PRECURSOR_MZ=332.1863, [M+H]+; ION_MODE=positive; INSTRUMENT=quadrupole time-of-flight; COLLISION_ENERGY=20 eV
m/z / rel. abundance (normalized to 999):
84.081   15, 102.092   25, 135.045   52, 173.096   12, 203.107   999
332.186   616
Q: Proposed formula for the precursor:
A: C19H26NO4+
Q: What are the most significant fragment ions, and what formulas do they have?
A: 203.107 C13H15O2+; 135.045 C8H7O2+
Q: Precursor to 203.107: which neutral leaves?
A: C6H11NO2
Q: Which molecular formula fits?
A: C19H25NO4
Q: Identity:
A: 1-[1-(1,3-dioxaindan-5-yl)cyclohexanecarbonyl]piperidin-4-ol
Q: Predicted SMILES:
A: O=C(N1CCC(O)CC1)C1(c2ccc3c(c2)OCO3)CCCCC1
